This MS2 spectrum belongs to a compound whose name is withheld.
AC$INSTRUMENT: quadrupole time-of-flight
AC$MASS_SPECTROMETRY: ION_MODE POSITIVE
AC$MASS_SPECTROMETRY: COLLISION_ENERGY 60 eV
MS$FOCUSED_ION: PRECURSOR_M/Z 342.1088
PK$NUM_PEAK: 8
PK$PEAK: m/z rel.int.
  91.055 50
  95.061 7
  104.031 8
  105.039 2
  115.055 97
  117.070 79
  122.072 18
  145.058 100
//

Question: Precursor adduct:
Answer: [M+H]+
Question: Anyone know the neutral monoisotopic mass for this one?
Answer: 341.1010
Question: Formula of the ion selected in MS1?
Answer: C15H18F2N3O2S+
Question: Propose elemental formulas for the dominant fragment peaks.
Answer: 145.058 C6H7F2N2+
Question: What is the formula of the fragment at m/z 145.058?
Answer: C6H7F2N2+
Question: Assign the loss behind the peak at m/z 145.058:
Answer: C9H11NO2S
Question: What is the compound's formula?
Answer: C15H17F2N3O2S
Question: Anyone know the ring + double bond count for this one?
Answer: 8
Question: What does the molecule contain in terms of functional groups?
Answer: sulfonamide, benzene ring, pyrazole
Question: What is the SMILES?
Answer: Cn1cc(C(F)F)c(CNS(=O)(=O)C2Cc3ccccc3C2)n1
